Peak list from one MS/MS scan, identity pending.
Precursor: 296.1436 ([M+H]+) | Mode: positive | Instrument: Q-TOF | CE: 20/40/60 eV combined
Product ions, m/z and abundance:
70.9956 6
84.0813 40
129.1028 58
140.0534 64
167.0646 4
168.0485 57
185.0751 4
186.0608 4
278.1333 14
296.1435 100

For [M+H]+ the neutral molecule weighs 296.1436 - 1.0073 = 295.1363.
Of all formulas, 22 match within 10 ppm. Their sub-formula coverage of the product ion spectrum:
C11H22FN3O3S -0.9 ppm, 70%
C14H21N3O2S +3.0 ppm, 98%
C9H19F2N7S -9.3 ppm, 45%
Since C14H21N3O2S explains more fragment intensity than any rival, it was chosen (+3.0 ppm, RDBE 6).
Subformula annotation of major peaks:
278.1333 C14H20N3OS+, loss of water (H2O)
185.0751 C8H13N2OS+, loss of C6H9NO
168.0485 C8H10NOS+, loss of C6H12N2O
167.0646 C8H11N2S+, loss of C6H11NO2
140.0534 C7H10NS+, loss of C7H12N2O2
129.1028 C6H13N2O+, loss of C8H9NOS
84.0813 C5H10N+, loss of C9H12N2O2S
Fragment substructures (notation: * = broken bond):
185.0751 *NC(=O)Cc1csc(C(C)C)n1
168.0485 *C(=O)Cc1csc(C(C)C)n1
140.0534 *Cc1csc(C(C)C)n1
129.1028 *NC1CCCCNC1=O
Best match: CC(C)c1nc(CC(=O)NC2CCCCNC2=O)cs1 [C14H21N3O2S]
